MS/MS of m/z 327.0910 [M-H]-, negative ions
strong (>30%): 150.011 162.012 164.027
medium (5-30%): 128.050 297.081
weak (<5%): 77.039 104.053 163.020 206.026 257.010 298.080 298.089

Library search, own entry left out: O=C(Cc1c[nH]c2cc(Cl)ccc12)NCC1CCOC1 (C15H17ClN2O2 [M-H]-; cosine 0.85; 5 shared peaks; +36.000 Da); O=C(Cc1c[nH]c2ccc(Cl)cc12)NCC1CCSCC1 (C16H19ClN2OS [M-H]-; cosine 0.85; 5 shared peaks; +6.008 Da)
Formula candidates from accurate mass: C15H20O6S (+0.7 ppm), C18H17ClN2O2 (+1.3 ppm), C13H17FN4O3S (-6.9 ppm), C14H23Cl2FO3 (-7.8 ppm); 69 CHNOPSFCl formulas within 10 ppm
Neutral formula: C18H17ClN2O2
What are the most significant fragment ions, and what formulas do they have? 297.081 C17H14ClN2O-; 164.027 C9H7ClN-; 162.012 C9H5ClN-; 150.011 C8H5ClN-; 128.050 C9H6N-; 77.039 C6H5-
Q: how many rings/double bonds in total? 11
Identify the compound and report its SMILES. O=C(Cc1c[nH]c2ccc(Cl)cc12)NC(CO)c1ccccc1
Q: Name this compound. 2-(5-chloro-1H-indol-3-yl)-N-(2-hydroxy-1-phenylethyl)acetamide
MS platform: Bruker timsTOF Pro 2
Collision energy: 40 eV
CCS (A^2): 173.3
